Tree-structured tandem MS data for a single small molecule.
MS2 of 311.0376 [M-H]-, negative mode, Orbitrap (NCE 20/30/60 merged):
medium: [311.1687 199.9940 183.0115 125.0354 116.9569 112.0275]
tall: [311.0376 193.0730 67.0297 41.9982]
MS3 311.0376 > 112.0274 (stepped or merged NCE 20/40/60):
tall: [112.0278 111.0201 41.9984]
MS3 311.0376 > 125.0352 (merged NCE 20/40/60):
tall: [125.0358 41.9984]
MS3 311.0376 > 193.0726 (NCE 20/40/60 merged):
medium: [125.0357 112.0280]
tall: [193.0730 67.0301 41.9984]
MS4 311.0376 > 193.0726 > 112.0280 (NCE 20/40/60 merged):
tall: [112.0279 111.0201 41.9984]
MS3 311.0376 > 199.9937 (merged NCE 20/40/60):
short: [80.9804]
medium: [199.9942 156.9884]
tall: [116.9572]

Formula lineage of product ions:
C12H12ClN4O2S- -(C7H7ClN2S)-> C5H5N2O2-
C12H12ClN4O2S- -(C4H3ClS)-> C8H9N4O2- -(C4H5N2)-> C4H4N2O2-
C12H12ClN4O2S- -(C4H5N3O)-> C8H7ClNOS-
Q: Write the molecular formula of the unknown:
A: C12H13ClN4O2S
Q: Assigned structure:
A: CC(Cn1cccn1)(NC(=O)c1cscc1Cl)C(N)=O
